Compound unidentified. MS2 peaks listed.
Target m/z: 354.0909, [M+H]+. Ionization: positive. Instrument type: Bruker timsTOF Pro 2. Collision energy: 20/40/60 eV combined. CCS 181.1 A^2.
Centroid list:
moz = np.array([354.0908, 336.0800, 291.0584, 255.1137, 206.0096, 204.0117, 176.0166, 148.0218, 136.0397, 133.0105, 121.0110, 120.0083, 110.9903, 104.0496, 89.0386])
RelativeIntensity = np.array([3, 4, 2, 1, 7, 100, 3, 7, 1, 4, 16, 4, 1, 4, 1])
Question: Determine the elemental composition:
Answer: C18H15N3O3S
Question: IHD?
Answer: 13
Question: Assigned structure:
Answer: NC(=O)Cc1ccc(NC(=O)c2ccc(-c3cccs3)[nH]c2=O)cc1
